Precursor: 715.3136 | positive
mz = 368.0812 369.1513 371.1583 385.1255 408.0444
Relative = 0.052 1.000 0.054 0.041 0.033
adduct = [2M+Na]+
formula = C15H21F3N4O2
instrument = Bruker timsTOF Pro 2
collision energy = 40 eV
ccs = 256.1
